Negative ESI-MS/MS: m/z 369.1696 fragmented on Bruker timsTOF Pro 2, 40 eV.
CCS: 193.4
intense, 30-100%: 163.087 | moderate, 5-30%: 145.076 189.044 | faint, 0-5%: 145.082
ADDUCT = [M+Cl]-
CANDIDATE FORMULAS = C17H34O2S2 (+0.5 ppm), C17H26N4O3 (-0.9 ppm), C16H30O7 (+3.1 ppm), C10H23FN10O2 (+3.7 ppm), C15H25F3N4O (+6.4 ppm); 20 CHNOPSFCl formulas within 10 ppm
FORMULA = C17H26N4O3
GROUPS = amide, imide, aniline nitrogen, urea, benzene ring
NAME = 3-({2-[(tert-butylcarbamoyl)amino]-2-oxoethyl}(3-methylphenyl)amino)propanamide
SMILES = Cc1cccc(N(CCC(N)=O)CC(=O)NC(=O)NC(C)(C)C)c1
